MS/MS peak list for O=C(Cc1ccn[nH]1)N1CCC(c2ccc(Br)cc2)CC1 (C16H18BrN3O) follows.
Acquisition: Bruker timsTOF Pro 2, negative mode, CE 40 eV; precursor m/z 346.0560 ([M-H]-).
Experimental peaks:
>30%: [78.9175 / 107.0245]
5-30%: [79.0303 / 81.0443]
CCS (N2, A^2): 174.6
